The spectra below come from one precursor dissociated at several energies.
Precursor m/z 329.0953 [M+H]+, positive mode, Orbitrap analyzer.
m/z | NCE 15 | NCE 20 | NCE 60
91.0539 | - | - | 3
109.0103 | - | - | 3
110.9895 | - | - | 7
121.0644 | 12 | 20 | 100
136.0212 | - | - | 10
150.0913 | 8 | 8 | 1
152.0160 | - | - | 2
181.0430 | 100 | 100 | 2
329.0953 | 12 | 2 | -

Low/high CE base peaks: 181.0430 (C8H9N2OS+) / 121.0644 (C8H9O+).
Formula	C17H16N2O3S
Smiles	COc1ccc(CC(=O)NCc2cc(-c3cccs3)on2)cc1
